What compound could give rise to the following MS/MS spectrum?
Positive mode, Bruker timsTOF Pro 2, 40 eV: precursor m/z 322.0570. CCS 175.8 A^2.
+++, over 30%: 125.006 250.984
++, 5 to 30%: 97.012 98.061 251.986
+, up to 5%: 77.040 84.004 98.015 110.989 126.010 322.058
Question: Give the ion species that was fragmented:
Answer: [M+H]+
Question: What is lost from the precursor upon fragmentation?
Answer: C4H9N (pyrrolidine) to 250.984
Question: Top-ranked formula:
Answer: C15H15NO3S2
Question: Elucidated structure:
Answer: O=C(c1ccc(S(=O)(=O)c2ccccc2)s1)N1CCCC1
Question: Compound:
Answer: 1-[5-(benzenesulfonyl)thiophene-2-carbonyl]pyrrolidine
